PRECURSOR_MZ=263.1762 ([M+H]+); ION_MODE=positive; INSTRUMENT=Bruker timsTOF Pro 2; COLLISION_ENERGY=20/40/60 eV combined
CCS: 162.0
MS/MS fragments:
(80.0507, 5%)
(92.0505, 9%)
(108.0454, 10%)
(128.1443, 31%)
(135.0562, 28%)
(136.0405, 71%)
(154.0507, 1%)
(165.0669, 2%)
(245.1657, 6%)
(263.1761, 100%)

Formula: C15H22N2O2
Which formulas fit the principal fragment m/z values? 245.1657 C15H21N2O+; 136.0405 C7H6NO2+; 135.0562 C7H7N2O+; 128.1443 C8H18N+; 108.0454 C6H6NO+; 92.0505 C6H6N+; 80.0507 C5H6N+
Sum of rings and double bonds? 6
Molecular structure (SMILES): CCC1CCCCCN1C(=O)c1cncc(C)c1O
